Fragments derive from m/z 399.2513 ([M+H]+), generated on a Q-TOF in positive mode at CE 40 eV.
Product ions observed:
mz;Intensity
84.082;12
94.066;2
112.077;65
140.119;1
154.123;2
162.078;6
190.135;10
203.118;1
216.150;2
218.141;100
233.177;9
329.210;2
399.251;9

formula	C21H30N6O2
smiles	CC(C)C(=O)N1CCC(C(=O)Nc2cc(C(C)(C)C)nn2-c2ncccn2)CC1
name	N-[3-tert-butyl-1-(pyrimidin-2-yl)-1H-pyrazol-5-yl]-1-(2-methylpropanoyl)piperidine-4-carboxamide
